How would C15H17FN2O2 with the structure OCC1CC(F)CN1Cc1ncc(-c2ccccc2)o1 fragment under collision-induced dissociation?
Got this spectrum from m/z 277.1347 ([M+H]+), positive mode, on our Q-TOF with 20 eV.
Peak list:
Abundant: [158.0606 [C10H8NO+]]
Less abundant: [132.0824 [C6H11FNO+], 277.1351 [C15H18FN2O2+], 103.0546]
